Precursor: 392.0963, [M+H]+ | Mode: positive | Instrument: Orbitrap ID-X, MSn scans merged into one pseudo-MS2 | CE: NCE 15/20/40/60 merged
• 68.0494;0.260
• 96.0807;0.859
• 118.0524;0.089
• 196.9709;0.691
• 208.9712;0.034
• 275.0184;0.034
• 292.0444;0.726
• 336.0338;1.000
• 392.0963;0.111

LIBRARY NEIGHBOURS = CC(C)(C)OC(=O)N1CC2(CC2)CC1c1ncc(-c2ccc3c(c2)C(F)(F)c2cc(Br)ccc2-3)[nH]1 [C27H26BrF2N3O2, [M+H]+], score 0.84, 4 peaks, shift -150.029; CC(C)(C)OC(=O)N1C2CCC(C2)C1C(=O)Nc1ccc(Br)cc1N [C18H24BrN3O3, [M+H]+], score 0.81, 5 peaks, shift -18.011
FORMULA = C18H22BrN3O2
SMILES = CC(C)(C)OC(=O)N1C2CCC(C2)C1c1nc2ccc(Br)cc2[nH]1
